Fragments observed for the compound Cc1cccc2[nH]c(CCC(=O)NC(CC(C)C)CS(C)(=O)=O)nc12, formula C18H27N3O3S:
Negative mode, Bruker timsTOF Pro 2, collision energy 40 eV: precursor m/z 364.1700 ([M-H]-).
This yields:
large, >30% at m/z 157.077 [C10H9N2-],184.088 [C11H10N3-],185.073 [C11H9N2O-],202.099 [C11H12N3O-].
medium, 5-30% at m/z 78.987 [CH3O2S-],93.002 [C2H5O2S-],131.061 [C8H7N2-].
small, <5% at m/z 159.092 [C10H11N2-].
CCS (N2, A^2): 185.6
